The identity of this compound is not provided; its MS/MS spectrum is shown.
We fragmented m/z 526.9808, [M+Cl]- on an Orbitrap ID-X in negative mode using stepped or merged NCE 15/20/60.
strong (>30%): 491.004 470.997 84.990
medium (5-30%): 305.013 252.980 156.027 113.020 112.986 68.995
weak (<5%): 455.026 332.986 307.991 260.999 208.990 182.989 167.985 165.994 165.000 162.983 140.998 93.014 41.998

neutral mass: 492.0123
precursor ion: C17H9Cl2F8N2O4-
fragments: 491.004 C17H8ClF8N2O4-, 470.997 C17H7ClF7N2O4-, 84.990 CF3O-
diagnostic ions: 41.998 = cyanate
formula: C17H9ClF8N2O4
smiles: O=C(NC(=O)c1c(F)cccc1F)Nc1ccc(OC(F)(F)C(F)OC(F)(F)F)c(Cl)c1
name: Novaluron
